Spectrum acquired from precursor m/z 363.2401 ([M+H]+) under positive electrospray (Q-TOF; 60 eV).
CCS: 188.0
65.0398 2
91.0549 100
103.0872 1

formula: C19H30N4O3
groups: amide; tertiary amine; urea; benzene ring; morpholine
smiles: CCNC(=O)CNC(=O)NC(CC)C1CN(Cc2ccccc2)CCO1
